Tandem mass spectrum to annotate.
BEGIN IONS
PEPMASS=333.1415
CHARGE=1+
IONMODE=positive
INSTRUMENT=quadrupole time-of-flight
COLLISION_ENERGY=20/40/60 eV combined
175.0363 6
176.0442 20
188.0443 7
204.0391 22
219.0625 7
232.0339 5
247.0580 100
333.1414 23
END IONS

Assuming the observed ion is [M+H]+, M is 333.1415 - 1.0073 = 332.1342 Da.
Of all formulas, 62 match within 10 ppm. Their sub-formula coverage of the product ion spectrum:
C11H18F2N8S -0.3 ppm, 72%
C12H26ClFN2O3S +1.7 ppm, 88%
C18H18F2N2O2 +1.8 ppm, 100%
C11H26FN2O4PS +2.2 ppm, 88%
C12H20N4O7 +3.1 ppm, 96%
We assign C18H18F2N2O2, which fits the MS/MS peaks best (+1.8 ppm; RDBE = 10).
Taking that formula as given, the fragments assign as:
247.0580 C14H9F2O2+, loss of C4H10N2
219.0625 C13H9F2O+, loss of C5H10N2O
204.0391 C12H6F2O+, loss of C6H13N2O
188.0443 C12H6F2+, loss of C6H13N2O2
176.0442 C11H6F2+, loss of C7H13N2O2
Fragment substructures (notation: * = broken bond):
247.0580 *C(=O)c1ccc(-c2ccc(OC)cc2F)cc1F
219.0625 *c1ccc(-c2ccc(OC)cc2F)cc1F
204.0391 *Oc1ccc(-c2ccc(*)c(F)c2)c(F)c1
188.0443 *c1ccc(-c2ccc(*)c(F)c2)c(F)c1
Identified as COc1ccc(-c2ccc(C(=O)N3CCC(N)C3)c(F)c2)c(F)c1 (molecular formula C18H18F2N2O2).
